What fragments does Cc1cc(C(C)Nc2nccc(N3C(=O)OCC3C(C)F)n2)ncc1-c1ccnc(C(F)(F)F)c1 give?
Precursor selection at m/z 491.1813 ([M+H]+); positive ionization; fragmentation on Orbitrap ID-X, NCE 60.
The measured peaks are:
mz        Intensity ion
=============================
265.0949  1.00      C14H12F3N2+
227.0941  0.07      C9H12FN4O2+
163.0978  0.11      C8H11N4+
148.0743  0.03      C7H8N4+
146.0711  0.03      C8H8N3+
110.0712  0.07
